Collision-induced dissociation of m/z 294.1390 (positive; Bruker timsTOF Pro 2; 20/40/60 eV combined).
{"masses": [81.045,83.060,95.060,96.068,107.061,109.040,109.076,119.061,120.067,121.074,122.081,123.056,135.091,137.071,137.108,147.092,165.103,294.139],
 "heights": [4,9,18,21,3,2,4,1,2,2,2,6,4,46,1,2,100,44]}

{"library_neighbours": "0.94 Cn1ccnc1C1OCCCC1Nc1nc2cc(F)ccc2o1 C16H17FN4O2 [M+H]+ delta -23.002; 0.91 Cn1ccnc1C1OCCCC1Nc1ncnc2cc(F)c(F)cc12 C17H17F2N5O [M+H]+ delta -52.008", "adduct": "[M+H]+", "formula": "C13H19N5OS", "smiles": "CCc1nsc(NC2CCCOC2c2nccn2C)n1"}
